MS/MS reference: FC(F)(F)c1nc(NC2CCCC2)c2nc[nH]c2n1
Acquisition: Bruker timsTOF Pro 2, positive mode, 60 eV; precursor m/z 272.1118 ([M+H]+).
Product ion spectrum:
S >30% at m/z 119.036 [C5H3N4+].
M 5-30% at m/z 92.025; 137.027; 187.024 [C6H2F3N4+]; 68.995 [CF3+]; 134.047 [C5H4N5+]; 157.033; 184.044 [C6H4F2N5+].
Collision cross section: 158.2
